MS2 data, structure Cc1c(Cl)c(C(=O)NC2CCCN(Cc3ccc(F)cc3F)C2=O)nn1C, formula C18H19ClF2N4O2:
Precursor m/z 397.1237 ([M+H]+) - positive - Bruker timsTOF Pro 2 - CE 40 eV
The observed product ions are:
110.061 4
127.036 100 C7H5F2+
156.033 4
157.017 60
196.094 19 C11H12F2N+
224.089 5 C12H12F2NO+
